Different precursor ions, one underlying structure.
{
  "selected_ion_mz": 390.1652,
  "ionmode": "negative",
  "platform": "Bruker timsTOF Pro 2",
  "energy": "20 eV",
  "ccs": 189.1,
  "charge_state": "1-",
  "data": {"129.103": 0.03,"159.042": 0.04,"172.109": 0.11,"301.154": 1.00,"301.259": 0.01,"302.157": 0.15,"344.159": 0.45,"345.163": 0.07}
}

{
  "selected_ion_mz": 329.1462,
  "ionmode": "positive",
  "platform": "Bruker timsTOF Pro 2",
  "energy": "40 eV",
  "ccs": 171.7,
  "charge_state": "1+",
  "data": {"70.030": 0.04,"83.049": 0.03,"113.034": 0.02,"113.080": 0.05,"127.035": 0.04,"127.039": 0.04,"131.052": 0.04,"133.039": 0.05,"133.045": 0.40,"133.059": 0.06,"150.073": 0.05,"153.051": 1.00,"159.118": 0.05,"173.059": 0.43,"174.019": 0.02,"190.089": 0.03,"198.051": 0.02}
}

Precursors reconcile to 345.1670 from 390.1652 as [M+HCOO]-; 345.1655 from 329.1462 as [M+H-NH3]+.
Which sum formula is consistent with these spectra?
C16H22F3N3O2
What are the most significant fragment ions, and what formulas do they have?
from the [M+HCOO]- precursor, 344.159 C16H21F3N3O2-; 301.154 C15H20F3N2O-; 172.109 C7H14N3O2-; 159.042 C8H6F3-
SMILES:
CC(C)CC(NC(N)=O)C(=O)NCCc1ccc(C(F)(F)F)cc1
Substance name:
2-(carbamoylamino)-4-methyl-N-{2-[4-(trifluoromethyl)phenyl]ethyl}pentanamide
